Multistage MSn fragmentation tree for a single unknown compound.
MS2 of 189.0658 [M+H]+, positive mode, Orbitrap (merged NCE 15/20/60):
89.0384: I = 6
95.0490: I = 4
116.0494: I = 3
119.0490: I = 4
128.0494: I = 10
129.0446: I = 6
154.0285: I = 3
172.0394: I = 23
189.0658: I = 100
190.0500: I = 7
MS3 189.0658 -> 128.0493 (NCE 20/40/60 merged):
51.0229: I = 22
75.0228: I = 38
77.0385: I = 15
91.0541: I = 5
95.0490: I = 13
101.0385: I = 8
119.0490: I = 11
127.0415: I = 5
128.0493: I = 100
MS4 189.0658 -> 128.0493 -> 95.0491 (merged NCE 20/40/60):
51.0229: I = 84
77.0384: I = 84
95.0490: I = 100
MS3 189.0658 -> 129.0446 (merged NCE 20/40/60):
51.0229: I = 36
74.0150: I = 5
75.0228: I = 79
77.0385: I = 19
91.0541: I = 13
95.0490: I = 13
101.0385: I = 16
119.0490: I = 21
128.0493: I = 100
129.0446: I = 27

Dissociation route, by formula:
C10H9N2O2+ -(CH3NO2)-> C9H6N+
C10H9N2O2+ -(C2H4O2)-> C8H5N2+
Best-fit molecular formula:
C10H8N2O2
Translate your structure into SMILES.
n1ccc2cc(C(=O)O)ccc2c1N
